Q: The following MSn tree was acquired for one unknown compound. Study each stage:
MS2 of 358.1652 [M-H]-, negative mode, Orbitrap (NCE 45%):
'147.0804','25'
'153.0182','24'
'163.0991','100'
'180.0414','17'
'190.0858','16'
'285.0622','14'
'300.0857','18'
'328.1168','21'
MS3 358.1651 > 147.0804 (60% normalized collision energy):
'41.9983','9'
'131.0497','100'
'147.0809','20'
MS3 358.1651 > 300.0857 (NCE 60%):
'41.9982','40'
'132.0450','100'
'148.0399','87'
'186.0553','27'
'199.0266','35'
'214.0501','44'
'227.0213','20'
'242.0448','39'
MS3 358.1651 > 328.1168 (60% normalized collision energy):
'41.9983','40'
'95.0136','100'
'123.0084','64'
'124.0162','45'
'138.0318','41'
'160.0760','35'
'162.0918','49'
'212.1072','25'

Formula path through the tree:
C20H24NO5- -(C10H13NO4)-> C10H11O-
C20H24NO5- -(C4H10)-> C16H14NO5-
C20H24NO5- -(C2H6)-> C18H18NO5-
Formula: C20H25NO5
Smiles: COc1cc(C(=O)Nc2cc(C)c(O)cc2C(C)C)cc(OC)c1OC
